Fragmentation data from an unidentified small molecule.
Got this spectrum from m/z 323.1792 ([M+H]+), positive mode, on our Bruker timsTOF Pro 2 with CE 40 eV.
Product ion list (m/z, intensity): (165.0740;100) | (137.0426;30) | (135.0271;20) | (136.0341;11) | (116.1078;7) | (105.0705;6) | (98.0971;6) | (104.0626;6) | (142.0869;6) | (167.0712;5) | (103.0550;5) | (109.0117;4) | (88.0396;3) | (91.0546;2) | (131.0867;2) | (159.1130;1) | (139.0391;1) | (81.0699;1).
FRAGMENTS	165.0740 C10H13S+; 137.0426 C8H9S+; 136.0341 C8H8S+; 135.0271 C8H7S+; 116.1078 C6H14NO+; 105.0705 C8H9+; 104.0626 C8H8+; 98.0971 C6H12N+
FORMULA	C17H26N2O2S
RDBE	6
GROUPS	alcohol, urea, thioether, benzene ring, piperidine
SMILES	CCSc1ccc(C(C)NC(=O)N2CCCC(CO)C2)cc1
NAME	N-{1-[4-(ethylsulfanyl)phenyl]ethyl}-3-(hydroxymethyl)piperidine-1-carboxamide
